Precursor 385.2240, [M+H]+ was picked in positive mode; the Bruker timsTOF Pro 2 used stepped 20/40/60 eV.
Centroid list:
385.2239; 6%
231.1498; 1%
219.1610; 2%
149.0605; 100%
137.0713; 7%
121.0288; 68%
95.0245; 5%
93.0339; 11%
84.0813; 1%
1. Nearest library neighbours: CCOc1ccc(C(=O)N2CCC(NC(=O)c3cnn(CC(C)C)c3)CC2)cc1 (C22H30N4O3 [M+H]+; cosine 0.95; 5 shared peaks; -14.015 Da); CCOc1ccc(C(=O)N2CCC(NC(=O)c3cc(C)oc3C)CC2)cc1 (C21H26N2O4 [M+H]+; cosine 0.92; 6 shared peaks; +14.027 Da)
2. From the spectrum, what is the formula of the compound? C21H28N4O3
3. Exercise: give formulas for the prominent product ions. 149.0605 C9H9O2+; 121.0288 C7H5O2+; 93.0339 C6H5O+
4. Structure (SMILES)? C(C)Cn1cc(C(=O)NC2CCN(C(=O)c3ccc(OCC)cc3)CC2)cn1
